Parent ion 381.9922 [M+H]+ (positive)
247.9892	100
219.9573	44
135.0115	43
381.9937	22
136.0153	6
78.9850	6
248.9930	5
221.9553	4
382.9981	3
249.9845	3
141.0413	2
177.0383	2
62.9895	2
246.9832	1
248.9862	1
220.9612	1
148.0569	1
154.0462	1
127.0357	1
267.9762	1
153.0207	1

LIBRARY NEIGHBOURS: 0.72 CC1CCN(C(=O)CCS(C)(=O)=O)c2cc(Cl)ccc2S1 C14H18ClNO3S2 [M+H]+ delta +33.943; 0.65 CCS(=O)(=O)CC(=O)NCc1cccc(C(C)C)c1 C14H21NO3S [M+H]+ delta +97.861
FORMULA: C13H14BrF2NO3S
SMILES: CC(C(=O)N1CCCc2c(Br)c(F)cc(F)c21)S(C)(=O)=O
NAME: 1-(5-bromo-6,8-difluoro-1,2,3,4-tetrahydroquinolin-1-yl)-2-methanesulfonylpropan-1-one
INSTRUMENT: Bruker timsTOF Pro 2
COLLISION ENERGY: stepped 20/40/60 eV
CCS: 167.3
